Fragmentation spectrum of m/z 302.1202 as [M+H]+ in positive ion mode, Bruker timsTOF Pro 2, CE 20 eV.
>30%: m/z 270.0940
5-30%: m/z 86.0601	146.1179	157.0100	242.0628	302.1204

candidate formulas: C14H17F2NO4 (+1.2 ppm), C10H22ClFN3O2P (+2.3 ppm), C11H17FN5O2P (+8.4 ppm), C12H25ClFNS2 (+9.4 ppm); 37 CHNOPSFCl formulas within 10 ppm
formula: C14H17F2NO4
fragments: 270.0940 C13H14F2NO3+; 242.0628 C11H10F2NO3+; 157.0100 C7H3F2O2+; 146.1179 C7H16NO2+; 86.0601 C4H8NO+
neutral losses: CH4O (methanol) to 270.0940
smiles: COCCC1COCCN1C(=O)c1ccc(O)c(F)c1F
